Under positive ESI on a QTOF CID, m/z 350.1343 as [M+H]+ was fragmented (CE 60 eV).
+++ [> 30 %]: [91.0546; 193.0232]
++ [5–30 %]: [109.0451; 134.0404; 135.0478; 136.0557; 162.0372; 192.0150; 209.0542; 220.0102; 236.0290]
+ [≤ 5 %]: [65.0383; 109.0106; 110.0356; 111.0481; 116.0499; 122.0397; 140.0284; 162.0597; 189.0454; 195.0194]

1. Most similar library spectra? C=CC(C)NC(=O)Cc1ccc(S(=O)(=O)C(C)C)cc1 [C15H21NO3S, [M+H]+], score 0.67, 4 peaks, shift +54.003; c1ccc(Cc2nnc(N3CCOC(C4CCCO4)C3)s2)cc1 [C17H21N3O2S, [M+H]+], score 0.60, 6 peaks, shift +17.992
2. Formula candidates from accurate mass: C11H19F4N3O5 (+2.7 ppm), C17H20FN3O2S (+2.9 ppm), C10H21F2N3O8 (-7.6 ppm); 75 CHNOPSFCl formulas within 10 ppm
3. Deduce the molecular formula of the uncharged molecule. C17H20FN3O2S
4. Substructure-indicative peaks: 109.0451 = fluorobenzyl
5. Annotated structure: Fc1ccc(-n2c(C(=O)NC3CCC(O)CC3)cnc2SC)cc1
